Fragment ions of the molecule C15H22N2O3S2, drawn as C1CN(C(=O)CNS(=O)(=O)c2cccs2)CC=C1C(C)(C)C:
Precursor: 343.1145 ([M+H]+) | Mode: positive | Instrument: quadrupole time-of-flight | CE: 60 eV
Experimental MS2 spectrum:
major (above 30% of base peak):
98.9906; 146.9573
moderate (5-30%):
79.0549; 81.0706; 82.9957; 95.0861
minor (below 5%):
67.0551; 70.9957; 77.0394; 93.0705; 124.1120
CCS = 184.2
